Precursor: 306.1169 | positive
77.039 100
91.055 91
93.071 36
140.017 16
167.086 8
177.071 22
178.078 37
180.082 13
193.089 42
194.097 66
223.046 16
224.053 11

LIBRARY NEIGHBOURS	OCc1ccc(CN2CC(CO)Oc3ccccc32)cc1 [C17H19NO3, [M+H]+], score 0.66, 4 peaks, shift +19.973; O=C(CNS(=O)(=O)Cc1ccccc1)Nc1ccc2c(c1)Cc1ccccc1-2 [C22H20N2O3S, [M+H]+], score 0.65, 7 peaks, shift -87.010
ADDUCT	[M+H]+
FORMULA	C16H19NO3S
FRAGMENTS	194.097 C14H12N+; 178.078 C14H10+; 93.071 C7H9+; 91.055 C7H7+; 77.039 C6H5+
SMILES	c1ccc(S(=O)(=O)CC)c(NCc2ccccc2CO)c1
NAME	[2-({[2-(ethanesulfonyl)phenyl]amino}methyl)phenyl]methanol
INSTRUMENT	Bruker timsTOF Pro 2
COLLISION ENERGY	60 eV
CCS	166.4
